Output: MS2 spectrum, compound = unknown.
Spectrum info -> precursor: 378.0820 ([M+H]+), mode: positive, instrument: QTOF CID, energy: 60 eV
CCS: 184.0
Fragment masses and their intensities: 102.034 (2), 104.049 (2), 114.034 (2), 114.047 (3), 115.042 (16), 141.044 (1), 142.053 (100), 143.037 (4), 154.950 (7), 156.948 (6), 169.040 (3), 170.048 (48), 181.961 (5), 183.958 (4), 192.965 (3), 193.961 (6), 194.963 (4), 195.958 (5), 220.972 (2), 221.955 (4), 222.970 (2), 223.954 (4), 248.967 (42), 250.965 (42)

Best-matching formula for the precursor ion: C17H21BrN3O2+. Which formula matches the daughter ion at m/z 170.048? C10H6N2O+. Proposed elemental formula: C17H20BrN3O2. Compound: 1-(4-bromophenyl)-N-ethyl-N-[(oxolan-3-yl)methyl]-1H-pyrazole-4-carboxamide. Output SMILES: CCN(CC1CCOC1)C(=O)c1cnn(-c2ccc(Br)cc2)c1.
